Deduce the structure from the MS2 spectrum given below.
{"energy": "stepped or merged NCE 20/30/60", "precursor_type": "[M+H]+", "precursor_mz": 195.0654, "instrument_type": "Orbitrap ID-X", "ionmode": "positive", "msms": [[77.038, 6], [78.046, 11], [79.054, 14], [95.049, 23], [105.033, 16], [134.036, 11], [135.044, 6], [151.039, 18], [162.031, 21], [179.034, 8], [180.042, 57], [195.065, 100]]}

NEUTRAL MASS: 194.0579
PRECURSOR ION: C10H11O4+
FRAGMENTS: 180.042 C9H8O4+, 162.031 C9H6O3+, 95.049 C6H7O+
NEUTRAL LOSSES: CH3 (a methyl radical) to 180.042
DIAGNOSTIC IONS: 135.044 = methylenedioxybenzyl or methoxybenzoyl; 105.033 = benzoyl; 77.038 = phenyl
FORMULA: C10H10O4
RDBE: 6
CLASS: Isobenzofuranones
GROUPS: lactone; methoxy; benzene ring
NAME: Meconin
SMILES: COc1ccc2c(c1OC)C(=O)OC2
